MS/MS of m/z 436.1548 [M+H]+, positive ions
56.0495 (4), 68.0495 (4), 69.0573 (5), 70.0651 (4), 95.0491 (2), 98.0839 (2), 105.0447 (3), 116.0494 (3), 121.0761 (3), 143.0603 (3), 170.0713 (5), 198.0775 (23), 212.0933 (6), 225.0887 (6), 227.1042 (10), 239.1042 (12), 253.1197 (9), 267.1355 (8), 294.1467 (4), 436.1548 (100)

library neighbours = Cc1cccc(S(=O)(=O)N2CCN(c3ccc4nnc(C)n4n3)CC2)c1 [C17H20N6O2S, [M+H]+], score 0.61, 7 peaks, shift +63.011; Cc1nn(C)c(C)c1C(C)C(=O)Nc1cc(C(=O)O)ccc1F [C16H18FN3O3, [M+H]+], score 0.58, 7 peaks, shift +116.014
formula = C21H21N7O2S
fragments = 267.1355 C14H15N6+; 253.1197 C13H13N6+; 239.1042 C12H11N6+; 227.1042 C11H11N6+; 198.0775 C10H8N5+
smiles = O=S(=O)(c1ccccc1)N1CCCN(c2ccc3nnc(-c4cccnc4)n3n2)CC1
instrument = Orbitrap ID-X, MSn scans merged into one pseudo-MS2
collision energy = merged NCE 20/40/60
